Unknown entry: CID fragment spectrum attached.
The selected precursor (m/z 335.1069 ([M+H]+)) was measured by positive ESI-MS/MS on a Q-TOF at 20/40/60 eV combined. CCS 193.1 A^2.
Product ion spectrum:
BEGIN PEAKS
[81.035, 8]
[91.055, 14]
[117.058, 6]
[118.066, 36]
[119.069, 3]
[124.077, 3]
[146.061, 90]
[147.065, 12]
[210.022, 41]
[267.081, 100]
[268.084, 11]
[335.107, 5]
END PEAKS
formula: C16H18N2O4S
smiles: CCN(Cc1ccoc1)S(=O)(=O)c1ccc2c(c1)C(=O)NCC2
name: N-ethyl-N-[(furan-3-yl)methyl]-1-oxo-1,2,3,4-tetrahydroisoquinoline-7-sulfonamide
